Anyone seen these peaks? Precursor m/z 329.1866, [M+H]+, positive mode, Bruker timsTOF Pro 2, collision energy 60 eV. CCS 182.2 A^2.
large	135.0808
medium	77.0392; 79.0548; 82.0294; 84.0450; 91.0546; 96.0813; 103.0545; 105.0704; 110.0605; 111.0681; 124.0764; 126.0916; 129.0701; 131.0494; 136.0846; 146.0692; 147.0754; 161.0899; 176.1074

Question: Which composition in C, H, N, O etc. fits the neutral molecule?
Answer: C19H24N2O3
Question: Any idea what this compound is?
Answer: 7-methoxy-2-[4-methyl-2-(propan-2-yl)-1,3-oxazole-5-carbonyl]-2,3,4,5-tetrahydro-1H-2-benzazepine
Question: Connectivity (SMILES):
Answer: CC(C)c1nc(C)c(C(=O)N2CCCc3cc(OC)ccc3C2)o1
